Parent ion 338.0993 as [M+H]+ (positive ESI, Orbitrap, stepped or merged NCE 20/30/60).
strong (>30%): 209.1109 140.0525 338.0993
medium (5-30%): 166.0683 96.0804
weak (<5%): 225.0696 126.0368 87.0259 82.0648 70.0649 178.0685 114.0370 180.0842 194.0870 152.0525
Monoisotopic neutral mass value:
337.0919
Calculated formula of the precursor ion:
C15H20N3O2S2+
Chemical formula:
C15H19N3O2S2
List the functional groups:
carboxylic acid, tertiary amine, piperidine, thiazole
2D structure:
Cc1nc(C2CCCN(Cc3nc(C(=O)O)cs3)C2)sc1C
